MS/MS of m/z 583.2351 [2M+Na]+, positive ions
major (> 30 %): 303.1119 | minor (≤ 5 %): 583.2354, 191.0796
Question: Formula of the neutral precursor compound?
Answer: C14H17FN2O3
Question: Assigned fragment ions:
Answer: 303.1119 C14H17FN2NaO3+
Question: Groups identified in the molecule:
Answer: lactam; benzene ring; piperazine; aryl fluoride
Question: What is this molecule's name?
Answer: 1-ethyl-4-[2-(2-fluorophenoxy)ethyl]piperazine-2,3-dione
Question: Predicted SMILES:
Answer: CCN1CCN(CCOc2ccccc2F)C(=O)C1=O
Question: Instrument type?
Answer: Bruker timsTOF Pro 2
Question: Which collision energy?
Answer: 20/40/60 eV combined
Question: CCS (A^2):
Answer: 242.9
